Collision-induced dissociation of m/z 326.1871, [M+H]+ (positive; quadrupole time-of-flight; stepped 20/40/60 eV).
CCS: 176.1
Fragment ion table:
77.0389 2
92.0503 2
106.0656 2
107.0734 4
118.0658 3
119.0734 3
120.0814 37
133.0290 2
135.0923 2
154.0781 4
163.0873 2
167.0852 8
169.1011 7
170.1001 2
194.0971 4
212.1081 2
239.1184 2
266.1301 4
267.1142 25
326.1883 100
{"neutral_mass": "325.1790", "diagnostic_ions": "77.0389 = phenyl", "formula": "C19H23N3O2", "rdbe": "10", "name": "N1-[2-(6-methylpyridin-3-yl)ethyl]-N3-propylbenzene-1,3-dicarboxamide", "smiles": "CCCNC(=O)c1cccc(C(=O)NCCc2ccc(C)nc2)c1"}
